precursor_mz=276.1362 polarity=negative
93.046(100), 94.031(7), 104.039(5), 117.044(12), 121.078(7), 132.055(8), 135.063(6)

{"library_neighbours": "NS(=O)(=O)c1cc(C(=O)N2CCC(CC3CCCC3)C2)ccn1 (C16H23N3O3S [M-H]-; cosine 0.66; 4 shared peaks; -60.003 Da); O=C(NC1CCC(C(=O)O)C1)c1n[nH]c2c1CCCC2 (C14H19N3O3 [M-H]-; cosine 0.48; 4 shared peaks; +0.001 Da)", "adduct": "[M-H]-", "formula": "C14H19N3O3", "fragments": "121.078 C7H9N2-; 104.039 C6H4N2-; 94.031 C5H4NO-", "smiles": "CC(C)c1ncncc1C(=O)N1CCC(C(=O)O)CC1", "instrument": "Bruker timsTOF Pro 2", "collision_energy": "60 eV", "ccs": "171.6"}
